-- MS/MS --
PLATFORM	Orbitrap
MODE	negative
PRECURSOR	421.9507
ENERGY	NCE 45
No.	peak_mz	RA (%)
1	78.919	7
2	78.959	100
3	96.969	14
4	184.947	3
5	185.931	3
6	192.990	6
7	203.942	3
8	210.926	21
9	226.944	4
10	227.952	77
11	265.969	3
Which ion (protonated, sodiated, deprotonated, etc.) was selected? [M-H]-. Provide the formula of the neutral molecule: C10H11BrN5O7P. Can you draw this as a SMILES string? Nc1nc(=O)c2nc(Br)n(C3OC4COP(=O)(O)OC4C3O)c2[nH]1.
